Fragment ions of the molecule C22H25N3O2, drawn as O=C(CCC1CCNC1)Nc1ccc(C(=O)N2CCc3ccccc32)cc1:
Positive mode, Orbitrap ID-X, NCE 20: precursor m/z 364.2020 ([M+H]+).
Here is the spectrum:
120.044	999
364.202	509
126.091	327
239.118	282
82.065	43
245.129	38
